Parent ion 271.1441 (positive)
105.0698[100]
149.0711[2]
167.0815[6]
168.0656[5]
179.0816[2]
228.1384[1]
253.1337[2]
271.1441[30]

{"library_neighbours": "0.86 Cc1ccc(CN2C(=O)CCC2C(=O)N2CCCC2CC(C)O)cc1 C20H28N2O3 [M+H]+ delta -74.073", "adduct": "[M+H]+", "candidate_formulas": "C16H18N2O2 (0.0 ppm), C7H20FN6O2P (-0.4 ppm), C11H19ClN6 (+3.2 ppm), C13H19FN2O3 (-4.2 ppm), C11H18F4N2O (+4.8 ppm); 11 CHNOPSFCl formulas within 5 ppm", "formula": "C16H18N2O2", "precursor_ion": "C16H19N2O2+", "fragments": "167.0815 C8H11N2O2+; 105.0698 C8H9+", "smiles": "Cc1ccccc1CNC(=O)c1cn(C)c(C)cc1=O", "instrument": "Orbitrap ID-X", "collision_energy": "NCE 20"}
